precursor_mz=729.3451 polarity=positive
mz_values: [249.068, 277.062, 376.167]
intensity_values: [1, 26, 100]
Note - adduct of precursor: [2M+Na]+
MolecularFormula: C17H27N3O3S
Identify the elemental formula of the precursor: C34H54N6NaO6S2+
Give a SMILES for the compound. Cc1cc(C)c(NC(=O)CNS(=O)(=O)N2CCC(C)CC2)c(C)c1
Which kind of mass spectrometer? Bruker timsTOF Pro 2
CE: 40 eV
Collision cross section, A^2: 268.1
